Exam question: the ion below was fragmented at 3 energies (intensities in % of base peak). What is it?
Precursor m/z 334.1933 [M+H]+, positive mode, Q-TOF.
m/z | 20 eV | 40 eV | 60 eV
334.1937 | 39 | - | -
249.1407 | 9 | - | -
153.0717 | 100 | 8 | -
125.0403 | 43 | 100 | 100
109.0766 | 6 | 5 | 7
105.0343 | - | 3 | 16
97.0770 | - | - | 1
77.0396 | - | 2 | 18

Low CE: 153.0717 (C9H10FO+) most intense. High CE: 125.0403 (C7H6FO+) most intense.
Molecular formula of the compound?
C18H24FN3O2
Deduced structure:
C1COC(c2cnn(C)c2C)C1NCc1ccc(OCC)c(F)c1
